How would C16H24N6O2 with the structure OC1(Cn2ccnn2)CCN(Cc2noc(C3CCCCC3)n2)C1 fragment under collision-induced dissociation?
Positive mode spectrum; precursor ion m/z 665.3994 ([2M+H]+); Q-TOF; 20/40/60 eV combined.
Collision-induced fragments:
m/z       Abund     ion
84.080    7         C5H10N+
181.109   100       C8H13N4O+
246.162   10        C14H20N3O+
333.202   23        C16H25N6O2+
